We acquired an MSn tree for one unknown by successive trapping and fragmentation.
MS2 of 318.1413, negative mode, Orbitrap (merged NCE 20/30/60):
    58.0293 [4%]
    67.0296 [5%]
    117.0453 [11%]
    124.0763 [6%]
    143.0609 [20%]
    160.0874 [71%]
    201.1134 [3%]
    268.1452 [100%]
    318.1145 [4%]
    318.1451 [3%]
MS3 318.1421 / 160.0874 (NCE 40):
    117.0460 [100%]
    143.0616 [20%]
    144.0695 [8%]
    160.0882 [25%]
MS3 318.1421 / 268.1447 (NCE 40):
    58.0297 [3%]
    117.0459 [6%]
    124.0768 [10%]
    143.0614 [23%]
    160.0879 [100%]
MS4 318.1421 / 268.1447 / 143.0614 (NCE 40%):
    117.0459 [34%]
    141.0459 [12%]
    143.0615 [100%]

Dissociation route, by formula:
C17H18F2N3O-, minus C8H8F2O gives C9H10N3-
C17H18F2N3O-, minus CF2 gives C16H18N3O-, minus C7H11NO gives C9H7N2-
The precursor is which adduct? [M-H]-. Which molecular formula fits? C17H19F2N3O. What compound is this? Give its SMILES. CC(NC(=O)CC1C=CCC1)c1nc2ccccc2n1C(F)F.
